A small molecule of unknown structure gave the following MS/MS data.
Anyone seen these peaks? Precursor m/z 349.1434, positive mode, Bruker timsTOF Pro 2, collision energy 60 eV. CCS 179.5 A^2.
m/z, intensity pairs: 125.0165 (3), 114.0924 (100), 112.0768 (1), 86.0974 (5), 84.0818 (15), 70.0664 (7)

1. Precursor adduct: [M+H]+
2. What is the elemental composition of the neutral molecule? C17H21ClN4O2
3. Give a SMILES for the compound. O=C(Cc1ccccc1Cl)Nc1ccn(CCN2CCOCC2)n1
4. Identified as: 2-(2-chlorophenyl)-N-{1-[2-(morpholin-4-yl)ethyl]-1H-pyrazol-3-yl}acetamide
